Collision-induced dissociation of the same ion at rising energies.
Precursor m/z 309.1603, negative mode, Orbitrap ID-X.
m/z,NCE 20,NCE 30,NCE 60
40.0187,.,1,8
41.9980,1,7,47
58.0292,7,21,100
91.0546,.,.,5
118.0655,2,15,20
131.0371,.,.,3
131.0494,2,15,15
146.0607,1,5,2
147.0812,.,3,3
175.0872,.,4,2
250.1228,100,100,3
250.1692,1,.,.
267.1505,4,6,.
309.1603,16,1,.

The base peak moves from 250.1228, C17H16NO-, at the lowest energy to 58.0292, C2H4NO-, at the highest.
adduct	[M-H]-
fragments	250.1228 C17H16NO-, 131.0494 C9H7O-, 118.0655 C8H8N-, 58.0292 C2H4NO-, 41.9980 CNO-
formula	C19H22N2O2
smiles	CC(=O)NC(Cc1ccccc1)C(=O)NC(C)c1ccccc1
name	2-(acetylamino)-3-phenyl-N-(1-phenylethyl)propanamide
